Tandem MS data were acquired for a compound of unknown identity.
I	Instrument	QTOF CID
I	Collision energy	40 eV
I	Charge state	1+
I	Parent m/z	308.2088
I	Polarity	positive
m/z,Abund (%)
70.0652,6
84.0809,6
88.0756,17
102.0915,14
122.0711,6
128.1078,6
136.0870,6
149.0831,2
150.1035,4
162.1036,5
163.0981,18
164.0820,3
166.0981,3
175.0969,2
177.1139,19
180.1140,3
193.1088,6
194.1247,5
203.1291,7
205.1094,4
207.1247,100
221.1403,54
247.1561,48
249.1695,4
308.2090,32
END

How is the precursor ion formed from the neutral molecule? [M+H]+
Neutral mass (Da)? 307.2008
Which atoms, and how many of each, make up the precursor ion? C15H26N5O2+
For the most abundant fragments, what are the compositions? 247.1561 C13H19N4O+, 221.1403 C11H17N4O+, 207.1247 C10H15N4O+, 177.1139 C9H13N4+, 163.0981 C8H11N4+
Which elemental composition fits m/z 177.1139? C9H13N4+
Detected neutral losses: C4H9NO (morpholine) to 221.1403
From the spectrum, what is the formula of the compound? C15H25N5O2
Anyone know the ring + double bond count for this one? 6
Substructures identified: alcohol; tertiary amine; aniline nitrogen; piperazine; morpholine; pyrimidine
Inferred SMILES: C1CN(CCO)C(C)CN1c1ccnc(N2CCOCC2)n1
What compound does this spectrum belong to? 2-{2-methyl-4-[2-(morpholin-4-yl)pyrimidin-4-yl]piperazin-1-yl}ethan-1-ol
